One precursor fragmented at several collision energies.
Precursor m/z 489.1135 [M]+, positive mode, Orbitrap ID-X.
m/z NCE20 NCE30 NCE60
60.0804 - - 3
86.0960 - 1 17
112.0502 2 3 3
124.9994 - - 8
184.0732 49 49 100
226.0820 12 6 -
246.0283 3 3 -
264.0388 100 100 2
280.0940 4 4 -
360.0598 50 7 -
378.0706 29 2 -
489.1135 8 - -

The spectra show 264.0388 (C5H16NO7P2+) as the strongest signal at low energy, with 184.0732 (C5H15NO4P+) taking its place at high energy.
Question: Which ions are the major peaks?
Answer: 378.0706 C10H22NO10P2+, 264.0388 C5H16NO7P2+, 226.0820 C9H12N3O4+, 184.0732 C5H15NO4P+, 86.0960 C5H12N+
Question: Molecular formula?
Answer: C14H27N4O11P2+
Question: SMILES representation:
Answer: C[N+](C)(C)CCOP(=O)(O)OP(=O)(O)OCC1OC(n2ccc(N)nc2=O)C(O)C1O
Question: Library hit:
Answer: CDP-choline
Question: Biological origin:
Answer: Homo sapiens, Caenorhabditis elegans
